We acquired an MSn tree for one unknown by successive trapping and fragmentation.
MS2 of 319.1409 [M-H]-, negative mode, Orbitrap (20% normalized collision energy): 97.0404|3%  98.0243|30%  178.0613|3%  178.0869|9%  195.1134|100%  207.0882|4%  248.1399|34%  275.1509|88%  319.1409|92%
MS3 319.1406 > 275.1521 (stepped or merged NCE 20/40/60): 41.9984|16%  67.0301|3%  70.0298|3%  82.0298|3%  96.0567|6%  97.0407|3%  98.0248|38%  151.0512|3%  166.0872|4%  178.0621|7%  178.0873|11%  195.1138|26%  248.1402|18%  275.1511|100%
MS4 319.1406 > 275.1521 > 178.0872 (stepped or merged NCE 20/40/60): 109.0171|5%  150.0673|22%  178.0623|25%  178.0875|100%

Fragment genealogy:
C15H19N4O4- -(CO2)-> C14H19N4O2- -(C4H7N3)-> C10H12NO2-
FORMULA	C15H20N4O4
SMILES	O=C(O)Cn1cc(NC(=O)C2CC(=O)N(C3CCCC3)C2)cn1
